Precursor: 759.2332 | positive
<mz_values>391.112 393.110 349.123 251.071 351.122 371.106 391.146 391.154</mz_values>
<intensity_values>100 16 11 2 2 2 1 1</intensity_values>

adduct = [2M+Na]+
formula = C17H19ClF2N4O
smiles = Cc1nn(-c2cccc(Cl)c2)nc1C(=O)N(C)C1CCC(F)(F)CC1
instrument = Bruker timsTOF Pro 2
collision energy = 60 eV
ccs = 264.8
